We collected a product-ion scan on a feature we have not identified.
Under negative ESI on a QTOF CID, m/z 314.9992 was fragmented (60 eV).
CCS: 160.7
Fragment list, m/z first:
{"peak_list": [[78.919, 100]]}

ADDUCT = [M-H]-
FORMULA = C11H13BrN2O4
SMILES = COCC(C)(NC(=O)c1ccncc1Br)C(=O)O
